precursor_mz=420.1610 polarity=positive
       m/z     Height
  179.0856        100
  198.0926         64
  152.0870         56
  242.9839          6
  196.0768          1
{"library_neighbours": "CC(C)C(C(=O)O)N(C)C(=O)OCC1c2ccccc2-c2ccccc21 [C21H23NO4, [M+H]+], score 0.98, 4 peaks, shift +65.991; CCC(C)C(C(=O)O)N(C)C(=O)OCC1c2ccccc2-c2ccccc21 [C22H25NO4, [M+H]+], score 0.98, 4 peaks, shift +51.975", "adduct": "[M+H]+", "formula": "C25H22FNO4", "precursor_ion": "C25H23FNO4+", "fragments": "198.0926 C10H13FNO2+; 179.0856 C14H11+; 152.0870 C9H11FN+", "smiles": "CC(Cc1ccccc1F)(NC(=O)OCC1c2ccccc2-c2ccccc21)C(=O)O", "instrument": "Orbitrap ID-X", "collision_energy": "NCE 20"}
